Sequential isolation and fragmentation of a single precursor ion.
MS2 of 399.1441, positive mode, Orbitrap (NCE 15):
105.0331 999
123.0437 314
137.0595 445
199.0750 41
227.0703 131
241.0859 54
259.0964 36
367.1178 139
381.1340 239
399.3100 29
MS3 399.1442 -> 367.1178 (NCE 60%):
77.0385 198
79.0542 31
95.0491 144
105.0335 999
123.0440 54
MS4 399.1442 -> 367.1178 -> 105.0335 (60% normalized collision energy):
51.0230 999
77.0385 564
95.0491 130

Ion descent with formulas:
C22H23O7+ -(CH4O)-> C21H19O6+ -(C14H14O5)-> C7H5O+
adduct	[M+H]+
formula	C22H22O7
smiles	COC1C=C(COC(=O)c2ccccc2)C(O)C(OC(=O)c2ccccc2)C1O
